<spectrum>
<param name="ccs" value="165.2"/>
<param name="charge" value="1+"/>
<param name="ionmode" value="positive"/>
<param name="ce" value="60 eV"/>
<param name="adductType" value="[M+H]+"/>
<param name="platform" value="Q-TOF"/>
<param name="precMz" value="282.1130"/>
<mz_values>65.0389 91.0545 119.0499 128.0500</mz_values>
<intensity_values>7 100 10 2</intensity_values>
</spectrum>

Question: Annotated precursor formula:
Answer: C17H16NO3+
Question: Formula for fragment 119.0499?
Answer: C8H7O+
Question: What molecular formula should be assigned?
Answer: C17H15NO3
Question: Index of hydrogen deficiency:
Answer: 11
Question: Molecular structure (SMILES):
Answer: Cc1ccccc1C(=O)N1CCc2cc(C(=O)O)ccc21
